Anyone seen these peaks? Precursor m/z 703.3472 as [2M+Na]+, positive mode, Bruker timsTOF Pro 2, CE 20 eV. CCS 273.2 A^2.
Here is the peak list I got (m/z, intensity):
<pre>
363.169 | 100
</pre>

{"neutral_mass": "340.1787", "formula": "C20H24N2O3"}
